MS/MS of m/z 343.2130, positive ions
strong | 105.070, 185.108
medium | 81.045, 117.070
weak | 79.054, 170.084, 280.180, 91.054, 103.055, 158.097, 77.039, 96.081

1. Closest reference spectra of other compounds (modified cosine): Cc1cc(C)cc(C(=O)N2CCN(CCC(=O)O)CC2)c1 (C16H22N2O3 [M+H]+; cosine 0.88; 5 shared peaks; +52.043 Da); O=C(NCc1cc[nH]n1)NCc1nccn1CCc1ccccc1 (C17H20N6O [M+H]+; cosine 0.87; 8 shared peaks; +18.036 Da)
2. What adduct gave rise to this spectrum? [M+H]+
3. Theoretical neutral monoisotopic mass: 342.2056
4. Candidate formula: C19H26N4O2
5. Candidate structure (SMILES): NC(=O)CC1(O)CCCN(Cc2ccn(CCc3ccccc3)n2)C1
6. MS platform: Bruker timsTOF Pro 2
7. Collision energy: 40 eV
8. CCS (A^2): 180.8
